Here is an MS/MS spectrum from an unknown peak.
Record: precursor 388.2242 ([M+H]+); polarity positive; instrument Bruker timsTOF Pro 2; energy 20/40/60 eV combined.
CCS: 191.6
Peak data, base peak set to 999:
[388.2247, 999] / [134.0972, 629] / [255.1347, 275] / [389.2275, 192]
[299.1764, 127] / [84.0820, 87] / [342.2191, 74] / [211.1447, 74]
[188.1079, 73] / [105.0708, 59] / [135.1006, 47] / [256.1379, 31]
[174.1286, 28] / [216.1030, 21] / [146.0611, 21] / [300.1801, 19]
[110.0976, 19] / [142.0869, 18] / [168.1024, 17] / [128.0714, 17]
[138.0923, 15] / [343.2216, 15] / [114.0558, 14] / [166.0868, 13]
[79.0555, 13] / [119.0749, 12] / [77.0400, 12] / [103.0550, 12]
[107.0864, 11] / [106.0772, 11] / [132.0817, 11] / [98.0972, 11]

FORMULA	C21H29N3O4
SMILES	Cc1cccc(N2CC(C(=O)N3CCC(N(C)CC(=O)O)CC3)CC2=O)c1C
